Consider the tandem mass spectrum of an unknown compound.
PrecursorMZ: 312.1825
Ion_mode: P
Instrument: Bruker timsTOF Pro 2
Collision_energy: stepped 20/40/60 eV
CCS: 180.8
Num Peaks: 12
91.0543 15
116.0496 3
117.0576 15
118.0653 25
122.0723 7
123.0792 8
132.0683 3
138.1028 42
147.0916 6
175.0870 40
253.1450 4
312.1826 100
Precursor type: [M+H]+. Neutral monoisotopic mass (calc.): 311.1746. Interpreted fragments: 253.1450 C15H17N4+; 175.0870 C10H11N2O+; 147.0916 C9H11N2+; 138.1028 C7H12N3+; 132.0683 C8H8N2+; 122.0723 C6H8N3+; 118.0653 C8H8N+; 117.0576 C8H7N+. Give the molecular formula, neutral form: C17H21N5O. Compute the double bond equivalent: 10. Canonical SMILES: CC(C)c1nccc(NC2CC(=O)N(C)C2c2cccnc2)n1.
